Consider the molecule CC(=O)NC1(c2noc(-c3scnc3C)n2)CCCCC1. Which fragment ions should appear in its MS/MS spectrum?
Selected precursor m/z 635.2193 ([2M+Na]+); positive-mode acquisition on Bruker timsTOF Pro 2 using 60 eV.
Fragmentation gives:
over 30%:
98.0962, 329.1043
up to 5%:
162.0900, 190.0054
